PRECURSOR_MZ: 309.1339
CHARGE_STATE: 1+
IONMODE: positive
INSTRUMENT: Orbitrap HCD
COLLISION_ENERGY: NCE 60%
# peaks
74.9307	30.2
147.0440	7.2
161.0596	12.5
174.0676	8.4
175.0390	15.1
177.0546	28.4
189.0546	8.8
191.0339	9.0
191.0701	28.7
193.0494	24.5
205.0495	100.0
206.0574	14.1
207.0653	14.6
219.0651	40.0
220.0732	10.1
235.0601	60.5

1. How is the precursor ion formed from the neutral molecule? [M+H]+
2. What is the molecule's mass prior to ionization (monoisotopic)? 308.1260
3. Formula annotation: C16H20O6
4. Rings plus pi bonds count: 7
5. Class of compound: Phenylpropanoids and polyketides / Coumarins and derivatives
6. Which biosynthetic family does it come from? Shikimates and Phenylpropanoids / Coumarins / Simple coumarins
7. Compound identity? Ent-toddalolactone
8. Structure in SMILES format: COc1cc2oc(=O)ccc2c(OC)c1CC(O)C(C)(C)O
